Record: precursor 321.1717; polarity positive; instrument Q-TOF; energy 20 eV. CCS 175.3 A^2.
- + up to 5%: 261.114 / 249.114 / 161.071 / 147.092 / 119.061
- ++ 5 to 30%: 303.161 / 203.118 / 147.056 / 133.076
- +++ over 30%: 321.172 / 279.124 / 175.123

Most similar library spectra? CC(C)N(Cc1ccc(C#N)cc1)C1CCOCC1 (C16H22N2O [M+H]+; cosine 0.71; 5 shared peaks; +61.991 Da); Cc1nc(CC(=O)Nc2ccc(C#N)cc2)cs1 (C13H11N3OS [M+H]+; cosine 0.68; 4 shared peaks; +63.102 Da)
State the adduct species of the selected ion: [M+H]+
Molecular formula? C19H20N4O
Losses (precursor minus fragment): H2O (water) to 303.161
Structure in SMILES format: Cc1nc(C(=O)N2c3ccccc3N(C)CCC2C)ccc1C#N
